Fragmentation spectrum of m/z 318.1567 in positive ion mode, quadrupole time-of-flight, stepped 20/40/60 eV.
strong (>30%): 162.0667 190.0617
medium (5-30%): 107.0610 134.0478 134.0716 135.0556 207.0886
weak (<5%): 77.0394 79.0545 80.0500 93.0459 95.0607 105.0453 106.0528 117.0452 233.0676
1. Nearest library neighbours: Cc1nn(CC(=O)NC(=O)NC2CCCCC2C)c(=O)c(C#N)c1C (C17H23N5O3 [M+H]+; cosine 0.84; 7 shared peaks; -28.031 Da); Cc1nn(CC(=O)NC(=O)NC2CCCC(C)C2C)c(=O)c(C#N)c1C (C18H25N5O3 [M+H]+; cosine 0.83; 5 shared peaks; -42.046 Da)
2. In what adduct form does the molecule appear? [M+H]+
3. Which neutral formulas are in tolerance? C8H25ClN7O2P (-0.5 ppm), C15H19N5O3 (+2.0 ppm), C15H19F4N3 (-6.6 ppm), C15H22ClF2N3 (+7.5 ppm), C8H24FN7OS2 (+8.3 ppm); 31 CHNOPSFCl formulas within 10 ppm
4. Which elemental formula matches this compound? C15H19N5O3
5. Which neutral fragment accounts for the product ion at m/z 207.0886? C6H9NO
6. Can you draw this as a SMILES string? Cc1nn(CC(=O)NC(=O)NC2CCCC2)c(=O)c(C#N)c1C
